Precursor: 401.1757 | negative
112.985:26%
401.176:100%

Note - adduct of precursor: [M+Cl]-
Which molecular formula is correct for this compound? C18H27FN4O3
Instrument: Orbitrap ID-X
Which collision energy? 15% (normalized)
